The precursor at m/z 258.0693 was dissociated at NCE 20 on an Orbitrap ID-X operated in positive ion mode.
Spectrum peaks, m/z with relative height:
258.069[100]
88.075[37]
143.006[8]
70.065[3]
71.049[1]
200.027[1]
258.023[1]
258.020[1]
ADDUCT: [M+H]+
FORMULA: C12H13ClFNO2
SMILES: O=C(Cc1c(F)cccc1Cl)N1CC(CO)C1
